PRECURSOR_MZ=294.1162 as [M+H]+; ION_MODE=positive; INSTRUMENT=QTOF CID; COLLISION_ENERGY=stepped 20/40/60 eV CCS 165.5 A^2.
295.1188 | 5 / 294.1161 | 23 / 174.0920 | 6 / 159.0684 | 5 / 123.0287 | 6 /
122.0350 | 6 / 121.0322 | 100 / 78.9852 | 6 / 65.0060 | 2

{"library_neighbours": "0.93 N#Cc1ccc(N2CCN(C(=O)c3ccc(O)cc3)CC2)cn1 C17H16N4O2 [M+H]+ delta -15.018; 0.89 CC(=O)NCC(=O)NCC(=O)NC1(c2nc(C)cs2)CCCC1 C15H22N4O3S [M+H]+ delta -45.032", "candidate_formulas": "C15H19NO3S (+1.2 ppm), C9H20N5O2PS (+4.7 ppm), C7H15F4N5O3 (-7.4 ppm), C8H19F3N3O3P (-9.2 ppm), C12H21Cl2N3O (+9.4 ppm); 26 CHNOPSFCl formulas within 10 ppm", "formula": "C15H19NO3S", "groups": "sulfone, benzene ring, pyridine", "smiles": "CCc1cc(OCCCS(C)(=O)=O)c2ccccc2n1"}
